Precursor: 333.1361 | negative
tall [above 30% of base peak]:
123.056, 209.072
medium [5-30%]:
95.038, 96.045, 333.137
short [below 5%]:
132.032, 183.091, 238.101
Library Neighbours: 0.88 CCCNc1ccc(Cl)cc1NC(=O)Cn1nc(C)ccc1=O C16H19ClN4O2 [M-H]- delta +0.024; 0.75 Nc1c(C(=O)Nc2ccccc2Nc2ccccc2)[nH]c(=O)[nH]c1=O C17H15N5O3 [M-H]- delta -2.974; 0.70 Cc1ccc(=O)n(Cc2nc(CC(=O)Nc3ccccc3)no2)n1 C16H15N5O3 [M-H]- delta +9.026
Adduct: [M-H]-
Candidate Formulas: C19H18N4O2 (+1.2 ppm), C8H21ClF2N8O2 (-3.1 ppm), C9H24F2N6OS2 (+3.8 ppm), C10H24ClFN4O5 (+4.3 ppm), C15H26O6S (-4.9 ppm); 58 CHNOPSFCl formulas within 10 ppm
Formula: C19H18N4O2
Precursor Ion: C19H17N4O2-
Smiles: Cc1ccc(=O)n(CC(=O)Nc2ccccc2Nc2ccccc2)n1
Instrument: Bruker timsTOF Pro 2
Collision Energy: stepped 20/40/60 eV
Ccs: 190.3
